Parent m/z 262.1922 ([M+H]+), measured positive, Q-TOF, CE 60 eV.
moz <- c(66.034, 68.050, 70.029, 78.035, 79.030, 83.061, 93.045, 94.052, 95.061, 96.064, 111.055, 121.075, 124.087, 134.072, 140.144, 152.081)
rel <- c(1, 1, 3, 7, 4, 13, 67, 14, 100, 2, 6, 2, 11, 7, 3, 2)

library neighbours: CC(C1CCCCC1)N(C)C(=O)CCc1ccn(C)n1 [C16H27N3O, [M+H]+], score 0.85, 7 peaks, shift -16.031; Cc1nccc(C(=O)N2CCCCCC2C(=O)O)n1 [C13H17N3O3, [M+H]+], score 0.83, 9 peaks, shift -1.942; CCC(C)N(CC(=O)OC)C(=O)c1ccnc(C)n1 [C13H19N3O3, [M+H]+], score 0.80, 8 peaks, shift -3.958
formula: C15H23N3O
fragments: 134.072 C7H8N3+; 124.087 C6H10N3+; 95.061 C5H7N2+; 93.045 C5H5N2+; 79.030 C4H3N2+; 78.035 C5H4N+; 70.029 C3H4NO+
groups: amide, pyrimidine, long alkyl chain
smiles: C1(N(C)C(=O)c2ccnc(C)n2)CCCCCCC1
